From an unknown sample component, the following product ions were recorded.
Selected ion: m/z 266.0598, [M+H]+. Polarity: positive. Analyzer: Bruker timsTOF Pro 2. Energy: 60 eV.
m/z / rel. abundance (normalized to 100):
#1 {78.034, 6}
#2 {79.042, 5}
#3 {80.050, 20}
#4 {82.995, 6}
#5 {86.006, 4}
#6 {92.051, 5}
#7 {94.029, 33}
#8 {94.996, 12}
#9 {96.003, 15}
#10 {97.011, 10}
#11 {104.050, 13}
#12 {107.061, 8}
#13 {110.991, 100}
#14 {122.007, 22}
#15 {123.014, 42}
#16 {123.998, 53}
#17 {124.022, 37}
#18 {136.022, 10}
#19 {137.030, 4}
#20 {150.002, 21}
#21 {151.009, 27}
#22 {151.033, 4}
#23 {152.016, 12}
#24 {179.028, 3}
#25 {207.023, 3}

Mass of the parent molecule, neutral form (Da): 265.0521
Peak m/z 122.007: C6H4NS+
Identify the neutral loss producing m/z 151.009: C4H7N2O2
Anyone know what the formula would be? C11H11N3O3S
What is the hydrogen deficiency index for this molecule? 8
Proposed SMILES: N(CC(=O)NC)C(=O)c1cnc(-c2ccco2)s1
